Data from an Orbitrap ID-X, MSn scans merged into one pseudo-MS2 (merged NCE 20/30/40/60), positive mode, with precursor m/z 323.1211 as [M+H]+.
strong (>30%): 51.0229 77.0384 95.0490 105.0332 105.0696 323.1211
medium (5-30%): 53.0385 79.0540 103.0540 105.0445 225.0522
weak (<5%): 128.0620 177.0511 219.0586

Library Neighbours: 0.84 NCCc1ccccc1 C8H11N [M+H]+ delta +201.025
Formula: C19H18N2OS
Precursor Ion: C19H19N2OS+
Diagnostic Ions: 105.0332 = benzoyl; 77.0384 = phenyl
Smiles: Cc1csc(=NC(=O)c2ccccc2)n1CCc1ccccc1
